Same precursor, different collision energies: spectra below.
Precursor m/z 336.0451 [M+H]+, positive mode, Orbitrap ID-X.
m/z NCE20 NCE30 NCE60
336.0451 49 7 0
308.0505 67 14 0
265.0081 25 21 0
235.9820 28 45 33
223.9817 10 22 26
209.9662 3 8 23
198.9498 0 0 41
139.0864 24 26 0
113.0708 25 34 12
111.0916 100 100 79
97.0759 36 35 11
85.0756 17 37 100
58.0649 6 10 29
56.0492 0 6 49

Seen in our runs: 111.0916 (C6H11N2+) tops the low-energy scan, 85.0756 (C4H9N2+) tops the high-energy scan.
- Dominant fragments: 308.0505 C12H15BrN5+, 265.0081 C10H10BrN4+, 235.9820 C9H7BrN3+, 223.9817 C8H7BrN3+, 209.9662 C7H5BrN3+, 139.0864 C7H11N2O+, 113.0708 C5H9N2O+, 111.0916 C6H11N2+
- So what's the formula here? C13H14BrN5O
- Give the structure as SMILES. N#Cc1cc(Br)cnc1N1CC(N2CCNC(=O)C2)C1
